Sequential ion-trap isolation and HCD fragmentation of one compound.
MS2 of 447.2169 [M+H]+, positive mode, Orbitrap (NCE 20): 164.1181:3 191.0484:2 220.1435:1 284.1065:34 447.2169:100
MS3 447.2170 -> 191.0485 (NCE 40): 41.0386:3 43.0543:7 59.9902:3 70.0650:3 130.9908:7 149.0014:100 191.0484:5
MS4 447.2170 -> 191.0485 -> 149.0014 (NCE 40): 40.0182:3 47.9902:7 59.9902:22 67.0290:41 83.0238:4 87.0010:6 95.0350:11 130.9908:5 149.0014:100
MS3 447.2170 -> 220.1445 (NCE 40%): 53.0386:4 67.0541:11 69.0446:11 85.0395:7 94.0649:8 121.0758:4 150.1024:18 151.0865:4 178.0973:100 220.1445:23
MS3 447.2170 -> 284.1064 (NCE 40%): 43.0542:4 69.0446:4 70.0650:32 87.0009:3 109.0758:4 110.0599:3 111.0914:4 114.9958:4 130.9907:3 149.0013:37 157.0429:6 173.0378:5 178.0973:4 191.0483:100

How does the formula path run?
C21H31N6O3S+ -(C15H20N4)-> C6H11N2O3S+ -(C3H6)-> C3H5N2O3S+
C21H31N6O3S+ -(C9H13N3O2S)-> C12H18N3O+
C21H31N6O3S+ -(C9H13N3)-> C12H18N3O3S+
FORMULA	C21H30N6O3S
SMILES	CC(C)n1cnc(S(=O)(=O)N2CCCC(C(=O)N3CCN(c4ccccn4)CC3)C2)c1
NAME	1-(1-{[1-(PROPAN-2-YL)-1H-IMIDAZOL-4-YL]SULFONYL}PIPERIDINE-3-CARBONYL)-4-(PYRIDIN-2-YL)PIPERAZINE
